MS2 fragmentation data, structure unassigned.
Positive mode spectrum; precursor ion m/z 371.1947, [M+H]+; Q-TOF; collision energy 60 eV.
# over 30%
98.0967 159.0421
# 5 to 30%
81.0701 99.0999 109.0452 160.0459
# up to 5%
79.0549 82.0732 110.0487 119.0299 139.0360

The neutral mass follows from [M+H]+ as 371.1947 - 1.0073 = 370.1874 Da.
formula_candidates=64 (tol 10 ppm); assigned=C19H25F3N2O2; error=+1.7 ppm; rdbe=7
Product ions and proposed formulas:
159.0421 C8H6F3+, loss of C11H20N2O2
109.0452 C7H6F+, loss of C12H20F2N2O2
98.0967 C6H12N+, loss of C13H14F3NO2
81.0701 C6H9+, loss of C13H17F3N2O2
Give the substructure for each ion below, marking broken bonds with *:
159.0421 *Cc1ccc(C(F)(F)F)cc1
98.0967 *NC(*)CC1CCC1
81.0701 *C(*)CC1CCC1
The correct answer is (2R)-3-cyclobutyl-2-acetamido-N-ethyl-N-{[4-(trifluoromethyl)phenyl]methyl}propanamide, C19H25F3N2O2, SMILES CCN(Cc1ccc(C(F)(F)F)cc1)C(=O)C(CC1CCC1)NC(C)=O.
